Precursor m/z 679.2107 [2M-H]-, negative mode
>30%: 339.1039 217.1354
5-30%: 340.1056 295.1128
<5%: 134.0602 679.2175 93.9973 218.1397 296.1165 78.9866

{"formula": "C15H20N2O5S", "fragments": "217.1354 C13H17N2O-; 134.0602 C8H8NO-", "smiles": "Cc1cc(C(=O)O)cc(C(=O)NCC2CCN(S(C)(=O)=O)C2)c1", "instrument": "Bruker timsTOF Pro 2", "collision_energy": "20/40/60 eV combined", "ccs": "258.0"}
